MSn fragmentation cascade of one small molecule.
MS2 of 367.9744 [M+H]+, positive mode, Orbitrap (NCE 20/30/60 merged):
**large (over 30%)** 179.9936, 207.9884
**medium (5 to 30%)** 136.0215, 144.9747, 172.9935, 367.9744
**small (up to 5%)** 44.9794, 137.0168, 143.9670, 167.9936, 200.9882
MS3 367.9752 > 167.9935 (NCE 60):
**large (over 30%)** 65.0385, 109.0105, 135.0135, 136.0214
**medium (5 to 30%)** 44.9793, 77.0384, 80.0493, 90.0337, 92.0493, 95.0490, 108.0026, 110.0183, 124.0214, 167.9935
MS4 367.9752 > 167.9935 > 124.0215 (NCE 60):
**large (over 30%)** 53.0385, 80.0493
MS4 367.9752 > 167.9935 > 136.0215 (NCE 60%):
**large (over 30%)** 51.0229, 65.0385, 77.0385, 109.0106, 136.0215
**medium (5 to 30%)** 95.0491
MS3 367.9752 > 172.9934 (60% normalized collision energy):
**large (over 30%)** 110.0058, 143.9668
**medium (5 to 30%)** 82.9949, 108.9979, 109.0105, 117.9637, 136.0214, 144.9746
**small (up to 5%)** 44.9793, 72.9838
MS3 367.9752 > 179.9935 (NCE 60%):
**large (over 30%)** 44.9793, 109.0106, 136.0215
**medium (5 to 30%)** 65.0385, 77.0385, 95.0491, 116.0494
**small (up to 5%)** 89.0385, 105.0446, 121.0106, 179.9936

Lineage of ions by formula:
C14H11ClN3OS3+ -(C7H5ClN2OS)-> C7H6NS2+ -(CS)-> C6H6NS+
C14H11ClN3OS3+ -(C7H5ClN2OS)-> C7H6NS2+ -(S)-> C7H6NS+
C14H11ClN3OS3+ -(C8H5NOS2)-> C6H6ClN2S+
C14H11ClN3OS3+ -(C6H5ClN2OS)-> C8H6NS2+
{"formula": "C14H10ClN3OS3", "name": "2-(1,3-benzothiazol-2-ylsulfanyl)-N'-[(E)-(5-chlorothiophen-2-yl)methylidene]acetohydrazide", "smiles": "O=C(CSc1nc2ccccc2s1)NN=Cc1ccc(Cl)s1"}
